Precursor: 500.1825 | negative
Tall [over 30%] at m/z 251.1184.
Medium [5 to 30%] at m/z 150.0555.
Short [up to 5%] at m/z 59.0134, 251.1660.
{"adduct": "[M+HCOO]-", "neutral_mass": "455.1845", "candidate_formulas": "C27H25N3O4 (-0.5 ppm), C17H31FN3O8P (+2.2 ppm), C22H28F3N3O2S (-2.5 ppm), C20H27F6N3S (+2.9 ppm); 100 CHNOPSFCl formulas within 5 ppm", "formula": "C27H25N3O4", "fragments": "251.1184 C16H15N2O-; 150.0555 C8H8NO2-", "groups": "amide, benzene ring", "smiles": "CC(=O)N1CC(C(=O)N2c3ccccc3CCC2C(=O)Nc2ccccc2)Oc2ccccc21", "name": "1-(4-acetyl-3,4-dihydro-2H-1,4-benzoxazine-2-carbonyl)-N-phenyl-1,2,3,4-tetrahydroquinoline-2-carboxamide", "instrument": "Orbitrap ID-X", "collision_energy": "NCE 20%"}
